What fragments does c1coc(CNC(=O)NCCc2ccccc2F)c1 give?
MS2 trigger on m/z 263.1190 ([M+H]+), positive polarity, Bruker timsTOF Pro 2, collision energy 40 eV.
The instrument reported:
low abundance [0-5%]: 103.056
less abundant [5-30%]: 98.061	123.061
abundant [30-100%]: 81.033
CCS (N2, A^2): 153.7
